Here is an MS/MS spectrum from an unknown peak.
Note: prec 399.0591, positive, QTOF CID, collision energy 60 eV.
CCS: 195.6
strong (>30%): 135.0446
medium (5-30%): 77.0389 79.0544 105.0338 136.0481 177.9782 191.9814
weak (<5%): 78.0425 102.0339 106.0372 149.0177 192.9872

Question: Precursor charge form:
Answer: [M+H]+
Question: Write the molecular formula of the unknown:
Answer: C18H14N4O3S2
Question: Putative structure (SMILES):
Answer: O=C(CSc1nnc2sc3ccccc3n12)NCc1ccc2c(c1)OCO2
